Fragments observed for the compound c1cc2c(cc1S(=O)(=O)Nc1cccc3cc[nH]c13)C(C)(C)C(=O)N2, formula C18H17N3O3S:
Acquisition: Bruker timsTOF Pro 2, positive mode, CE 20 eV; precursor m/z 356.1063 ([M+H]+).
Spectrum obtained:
- > 30 %: 132.068 [C8H8N2+]	356.106 [C18H18N3O3S+]	131.061 [C8H7N2+]	224.038 [C10H10NO3S+]
- 5–30 %: 290.128	160.076 [C10H10NO+]
- ≤ 5 %: 176.071
CCS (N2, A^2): 187.1
